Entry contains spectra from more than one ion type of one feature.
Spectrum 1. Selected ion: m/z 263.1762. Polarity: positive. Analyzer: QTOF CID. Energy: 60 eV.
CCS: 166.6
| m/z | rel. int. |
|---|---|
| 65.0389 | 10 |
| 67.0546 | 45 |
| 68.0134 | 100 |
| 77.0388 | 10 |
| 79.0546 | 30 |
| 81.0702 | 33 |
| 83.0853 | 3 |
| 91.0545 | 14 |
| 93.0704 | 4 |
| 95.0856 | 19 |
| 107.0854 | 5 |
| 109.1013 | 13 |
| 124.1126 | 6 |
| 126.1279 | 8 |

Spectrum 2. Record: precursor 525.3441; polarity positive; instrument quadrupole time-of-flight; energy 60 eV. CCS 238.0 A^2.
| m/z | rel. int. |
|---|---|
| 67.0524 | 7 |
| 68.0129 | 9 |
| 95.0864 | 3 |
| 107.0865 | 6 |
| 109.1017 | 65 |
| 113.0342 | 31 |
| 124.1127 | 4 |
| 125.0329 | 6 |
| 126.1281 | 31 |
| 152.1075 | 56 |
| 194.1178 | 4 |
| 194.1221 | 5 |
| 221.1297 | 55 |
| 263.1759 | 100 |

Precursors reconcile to 262.1689 from 263.1762 as [M+H]+; 262.1684 from 525.3441 as [2M+H]+.
FORMULA	C15H22N2O2
FRAGMENTS	from the [M+H]+ precursor, 95.0856 C7H11+; 81.0702 C6H9+; 79.0546 C6H7+; 68.0134 C3H2NO+; 67.0546 C5H7+
SMILES	CC(C)c1cc(C(=O)N2CC3CCCCC3C2)on1
NAME	2-[3-(propan-2-yl)-1,2-oxazole-5-carbonyl]-octahydro-1H-isoindole
